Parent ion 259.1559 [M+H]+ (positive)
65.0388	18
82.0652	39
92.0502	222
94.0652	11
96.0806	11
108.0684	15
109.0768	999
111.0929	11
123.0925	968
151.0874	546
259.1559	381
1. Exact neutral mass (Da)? 258.1481
2. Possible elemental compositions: C14H18N4O (+2.2 ppm), C9H18F4N4 (+7.2 ppm), C13H22O5 (+7.4 ppm); 10 CHNOPSFCl formulas within 10 ppm
3. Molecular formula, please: C14H18N4O
4. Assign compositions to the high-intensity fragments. 151.0874 C8H11N2O+, 123.0925 C7H11N2+, 109.0768 C6H9N2+, 92.0502 C6H6N+
5. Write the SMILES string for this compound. Cc1ccnc(NC(=O)Cc2c(C)nn(C)c2C)c1
6. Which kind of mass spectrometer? Bruker timsTOF Pro 2
7. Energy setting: 20/40/60 eV combined
8. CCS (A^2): 162.3
